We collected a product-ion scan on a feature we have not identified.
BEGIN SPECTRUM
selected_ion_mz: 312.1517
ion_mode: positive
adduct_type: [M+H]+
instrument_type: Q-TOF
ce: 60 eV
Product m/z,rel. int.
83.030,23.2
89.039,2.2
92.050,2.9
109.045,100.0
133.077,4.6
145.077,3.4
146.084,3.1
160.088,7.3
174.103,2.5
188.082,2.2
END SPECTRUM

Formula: C18H18FN3O
Smiles: Cc1ccc2nc(CN(C)Cc3ccc(F)cc3)cc(=O)n2c1
